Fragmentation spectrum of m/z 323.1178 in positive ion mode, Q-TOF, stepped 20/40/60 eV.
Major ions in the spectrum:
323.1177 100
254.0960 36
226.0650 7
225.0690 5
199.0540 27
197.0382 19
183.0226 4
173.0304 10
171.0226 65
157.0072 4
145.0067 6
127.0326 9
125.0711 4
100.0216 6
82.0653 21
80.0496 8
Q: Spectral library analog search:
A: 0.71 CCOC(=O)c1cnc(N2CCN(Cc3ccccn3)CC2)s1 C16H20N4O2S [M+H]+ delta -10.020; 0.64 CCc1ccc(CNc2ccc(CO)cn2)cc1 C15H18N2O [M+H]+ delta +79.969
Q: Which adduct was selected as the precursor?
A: [M+H]+
Q: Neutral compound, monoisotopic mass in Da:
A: 322.1100
Q: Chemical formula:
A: C14H18N4O3S
Q: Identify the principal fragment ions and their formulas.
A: 254.0960 C11H16N3O2S+; 226.0650 C9H12N3O2S+; 199.0540 C8H11N2O2S+; 197.0382 C8H9N2O2S+; 127.0326 C5H7N2S+; 100.0216 C4H6NS+; 82.0653 C5H8N+; 80.0496 C5H6N+
Q: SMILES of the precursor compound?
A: CCOC(=O)c1cnc(N2CCN(Cc3ccon3)CC2)s1
Q: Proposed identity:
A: ethyl 2-{4-[(1,2-oxazol-3-yl)methyl]piperazin-1-yl}-1,3-thiazole-5-carboxylate
